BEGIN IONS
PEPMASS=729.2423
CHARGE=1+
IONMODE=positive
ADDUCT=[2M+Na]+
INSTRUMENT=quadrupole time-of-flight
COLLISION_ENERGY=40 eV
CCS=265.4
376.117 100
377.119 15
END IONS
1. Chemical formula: C20H19NO5
